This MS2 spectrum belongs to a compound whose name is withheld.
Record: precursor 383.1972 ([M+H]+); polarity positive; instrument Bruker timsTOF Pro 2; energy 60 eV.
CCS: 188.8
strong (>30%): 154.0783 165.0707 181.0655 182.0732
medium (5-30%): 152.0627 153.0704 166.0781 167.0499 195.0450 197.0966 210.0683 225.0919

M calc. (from [M+H]+): 383.1972 - 1.0073 = 382.1899 Da
Within 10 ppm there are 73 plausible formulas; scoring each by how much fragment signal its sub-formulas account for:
C22H26N2O4 +1.7 ppm, 100%
C16H27N6O3P +4.4 ppm, 68%
C20H23FN6O -4.7 ppm, 87%
In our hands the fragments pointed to C22H26N2O4: +1.7 ppm, RDBE 11.
What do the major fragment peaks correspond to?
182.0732 C13H10O+, loss of C9H17N2O3
181.0655 C13H9O+, loss of C9H18N2O3
165.0707 C13H9+, loss of C9H18N2O4
154.0783 C12H10+, loss of C10H17N2O4
153.0704 C12H9+, loss of C10H18N2O4
Final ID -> c1cc(-c2ccccc2C)c(C(=O)N2CC(O)C(CC(=O)NC)C2)cc1OC | C22H26N2O4
